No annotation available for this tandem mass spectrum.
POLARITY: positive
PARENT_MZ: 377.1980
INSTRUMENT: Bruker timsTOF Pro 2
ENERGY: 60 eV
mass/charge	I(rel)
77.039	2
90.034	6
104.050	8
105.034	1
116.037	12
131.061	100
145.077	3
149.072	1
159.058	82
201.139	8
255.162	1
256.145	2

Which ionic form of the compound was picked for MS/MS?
[M+H]+
Composition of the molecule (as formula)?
C22H24N4O2
Top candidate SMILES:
c1ccccc1C(=O)NCC1CCCCN1C(=O)c1ccc2c(c1)ncn2C
Exam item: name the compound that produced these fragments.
N-{[1-(1-methyl-1H-1,3-benzodiazole-5-carbonyl)piperidin-2-yl]methyl}benzamide
